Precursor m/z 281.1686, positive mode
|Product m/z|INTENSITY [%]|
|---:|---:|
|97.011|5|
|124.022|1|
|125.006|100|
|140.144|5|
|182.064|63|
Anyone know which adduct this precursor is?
[M+H]+
Formulas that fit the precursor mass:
C15H24N2OS (+1.4 ppm), C12H25FN2O2S (-2.7 ppm), C13H26FO3P (+3.4 ppm), C17H22F2O (-9.1 ppm); 16 CHNOPSFCl formulas within 10 ppm
Top-ranked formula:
C15H24N2OS
Canonical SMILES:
Cc1cc(C(=O)NC(C)CN2CCC(C)CC2)cs1
Instrument:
Bruker timsTOF Pro 2
Collision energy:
40 eV
CCS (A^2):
169.6
